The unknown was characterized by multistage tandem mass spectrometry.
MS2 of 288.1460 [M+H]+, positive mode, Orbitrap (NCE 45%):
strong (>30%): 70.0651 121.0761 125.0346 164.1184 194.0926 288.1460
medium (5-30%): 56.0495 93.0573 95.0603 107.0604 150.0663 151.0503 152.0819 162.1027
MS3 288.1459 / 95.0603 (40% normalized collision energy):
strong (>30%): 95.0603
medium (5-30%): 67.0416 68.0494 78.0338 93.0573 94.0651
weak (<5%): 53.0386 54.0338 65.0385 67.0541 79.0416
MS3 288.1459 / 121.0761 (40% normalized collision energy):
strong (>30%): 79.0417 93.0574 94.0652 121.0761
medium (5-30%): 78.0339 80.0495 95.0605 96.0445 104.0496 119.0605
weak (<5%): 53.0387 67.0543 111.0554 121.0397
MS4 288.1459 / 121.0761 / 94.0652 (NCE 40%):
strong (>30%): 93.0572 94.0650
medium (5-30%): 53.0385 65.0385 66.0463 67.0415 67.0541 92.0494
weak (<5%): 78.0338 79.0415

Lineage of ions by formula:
C14H18N5O2+, minus C9H11N3O2 gives C5H7N2+
C14H18N5O2+, minus C7H9N3O2 gives C7H9N2+, minus CHN gives C6H8N+
Q: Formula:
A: C14H17N5O2
Q: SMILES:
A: Cn1c(C(=O)N2CCN(c3ccncc3)CC2)c[nH]c1=O
